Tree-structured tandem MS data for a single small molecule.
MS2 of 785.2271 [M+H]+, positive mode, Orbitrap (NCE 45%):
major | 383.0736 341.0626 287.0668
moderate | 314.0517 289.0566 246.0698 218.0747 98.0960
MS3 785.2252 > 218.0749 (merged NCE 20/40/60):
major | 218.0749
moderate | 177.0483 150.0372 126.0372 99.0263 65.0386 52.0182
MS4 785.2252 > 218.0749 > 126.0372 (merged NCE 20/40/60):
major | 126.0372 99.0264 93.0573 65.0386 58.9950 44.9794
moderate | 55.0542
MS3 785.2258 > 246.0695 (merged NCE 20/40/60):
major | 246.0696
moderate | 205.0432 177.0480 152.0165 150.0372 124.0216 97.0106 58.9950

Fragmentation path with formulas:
C38H38ClN8O7S+ -(C27H26ClN5O7)-> C11H12N3S+
C38H38ClN8O7S+ -(C26H26ClN5O6)-> C12H12N3OS+
Formula	C38H37ClN8O7S
Smiles	Cc1sc2c(c1C)C(c1ccc(Cl)cc1)=NC(CC(=O)NCCCCNC(=O)COc1cccc3c1C(=O)N(C1CCC(=O)NC1=O)C3=O)c1nnc(C)n1-2
Name	dBET1
